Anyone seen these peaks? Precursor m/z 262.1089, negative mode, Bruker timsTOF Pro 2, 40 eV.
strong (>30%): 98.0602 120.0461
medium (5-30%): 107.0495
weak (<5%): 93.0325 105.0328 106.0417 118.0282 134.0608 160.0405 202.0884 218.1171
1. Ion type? [M-H]-
2. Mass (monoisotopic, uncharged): 263.1158
3. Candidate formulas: C14H17NO4 (+1.6 ppm), C8H18N5O3P (+5.5 ppm), C7H14FN7O3 (+7.5 ppm), C12H14FN5O (-7.8 ppm); 14 CHNOPSFCl formulas within 10 ppm
4. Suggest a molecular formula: C14H17NO4
5. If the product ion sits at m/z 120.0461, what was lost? C7H10O3
6. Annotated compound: 2-methoxy-4-{[(2-methylcyclopropyl)formamido]methyl}benzoic acid
7. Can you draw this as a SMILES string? c1(CNC(=O)C2CC2C)ccc(C(=O)O)c(OC)c1
